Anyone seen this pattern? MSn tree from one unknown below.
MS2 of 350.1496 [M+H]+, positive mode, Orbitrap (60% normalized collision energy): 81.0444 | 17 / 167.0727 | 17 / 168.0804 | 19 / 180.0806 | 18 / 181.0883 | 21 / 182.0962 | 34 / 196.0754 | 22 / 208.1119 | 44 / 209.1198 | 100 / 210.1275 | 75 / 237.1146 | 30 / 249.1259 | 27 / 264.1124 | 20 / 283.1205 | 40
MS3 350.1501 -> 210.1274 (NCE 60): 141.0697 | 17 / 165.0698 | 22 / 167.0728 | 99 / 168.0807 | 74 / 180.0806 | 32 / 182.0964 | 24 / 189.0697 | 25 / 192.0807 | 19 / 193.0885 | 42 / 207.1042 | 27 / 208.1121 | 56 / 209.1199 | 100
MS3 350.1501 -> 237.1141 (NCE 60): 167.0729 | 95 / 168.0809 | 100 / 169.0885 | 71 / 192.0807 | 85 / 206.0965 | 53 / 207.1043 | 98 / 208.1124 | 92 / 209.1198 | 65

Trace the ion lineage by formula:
C20H20N3O3+ -(C5H4N2O3)-> C15H16N+
C20H20N3O3+ -(C4H5N2O2)-> C16H15NO+
1. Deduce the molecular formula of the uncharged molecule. C20H19N3O3
2. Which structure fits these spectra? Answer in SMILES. O=C(O)C1CCOC1c1cncc(-c2cccc(Cn3cccn3)c2)c1
